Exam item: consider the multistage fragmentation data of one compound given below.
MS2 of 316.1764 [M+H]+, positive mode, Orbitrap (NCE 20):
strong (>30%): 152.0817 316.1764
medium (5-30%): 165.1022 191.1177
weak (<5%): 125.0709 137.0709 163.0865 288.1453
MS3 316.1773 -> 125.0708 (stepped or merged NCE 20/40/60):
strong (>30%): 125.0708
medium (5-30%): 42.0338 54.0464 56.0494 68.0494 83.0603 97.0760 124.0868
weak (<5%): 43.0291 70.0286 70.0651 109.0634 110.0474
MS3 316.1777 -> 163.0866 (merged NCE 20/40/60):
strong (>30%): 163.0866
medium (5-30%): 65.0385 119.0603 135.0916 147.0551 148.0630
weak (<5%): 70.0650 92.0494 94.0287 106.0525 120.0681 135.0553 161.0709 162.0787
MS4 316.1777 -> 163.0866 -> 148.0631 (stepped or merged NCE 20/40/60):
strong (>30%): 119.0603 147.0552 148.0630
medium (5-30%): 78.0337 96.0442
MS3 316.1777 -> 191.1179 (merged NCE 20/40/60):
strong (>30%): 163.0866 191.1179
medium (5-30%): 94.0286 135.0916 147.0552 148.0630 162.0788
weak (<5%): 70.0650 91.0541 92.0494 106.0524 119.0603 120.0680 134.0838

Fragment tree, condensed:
C16H22N5O2+ -(C7H11N3O)-> C9H11N2O+ -(CH3)-> C8H8N2O+
C16H22N5O2+ -(C5H7N3O)-> C11H15N2O+
1. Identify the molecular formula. C16H21N5O2
2. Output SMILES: CCOc1cccc(N2CCN(c3nccc(OC)n3)CC2)n1
